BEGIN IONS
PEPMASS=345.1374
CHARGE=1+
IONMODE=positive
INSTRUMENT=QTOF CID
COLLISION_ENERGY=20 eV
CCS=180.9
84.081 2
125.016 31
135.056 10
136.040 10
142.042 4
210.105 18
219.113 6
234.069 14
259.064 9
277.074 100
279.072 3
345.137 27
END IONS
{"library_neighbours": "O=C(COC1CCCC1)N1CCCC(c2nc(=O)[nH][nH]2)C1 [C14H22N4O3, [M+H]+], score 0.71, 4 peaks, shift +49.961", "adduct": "[M+H]+", "candidate_formulas": "C14H24ClF3N2S (+0.1 ppm), C19H21ClN2O2 (+2.8 ppm), C24H21Cl (-8.9 ppm); 72 CHNOPSFCl formulas within 10 ppm", "formula": "C19H21ClN2O2", "fragments": "277.074 C14H14ClN2O2+; 234.069 C13H13ClNO+; 210.105 C12H17ClN+; 135.056 C7H7N2O+; 125.016 C7H6Cl+", "smiles": "Cc1cc(=O)c(C(=O)N(Cc2ccccc2Cl)C2CCCC2)c[nH]1"}
